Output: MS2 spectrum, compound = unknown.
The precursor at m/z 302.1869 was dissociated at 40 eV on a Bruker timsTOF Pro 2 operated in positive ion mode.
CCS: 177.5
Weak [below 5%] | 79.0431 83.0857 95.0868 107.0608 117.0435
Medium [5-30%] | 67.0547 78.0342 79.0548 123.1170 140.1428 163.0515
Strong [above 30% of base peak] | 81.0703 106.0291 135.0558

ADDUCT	[M+H-H2O]+
FORMULA	C17H25N3O3
SMILES	CC(O)(CNC(=O)CNC(=O)c1cccnc1)C1CCCCC1
